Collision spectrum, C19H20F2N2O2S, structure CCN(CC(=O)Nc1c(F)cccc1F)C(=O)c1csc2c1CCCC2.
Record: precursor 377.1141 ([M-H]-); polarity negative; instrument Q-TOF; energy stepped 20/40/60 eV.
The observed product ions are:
116.0141:5[C7H2NO-] 128.0318:11[C6H4F2N-] 136.0204:19[C7H3FNO-] 137.0433:5[C8H9S-] 204.0489:2[C11H10NOS-] 216.0345:4 220.0807:2[C12H14NOS-] 222.0955:2[C12H16NOS-] 245.0731:8 286.0706:3 293.0737:19 295.0883:5 307.0551:4[C17H11N2O2S-] 308.0626:5[C17H12N2O2S-] 323.1216:31[C19H19N2OS-] 328.0692:12[C17H13FN2O2S-] 357.1077:100[C19H18FN2O2S-] 377.1142:51[C19H19F2N2O2S-]
Ion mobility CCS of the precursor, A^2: 190.0
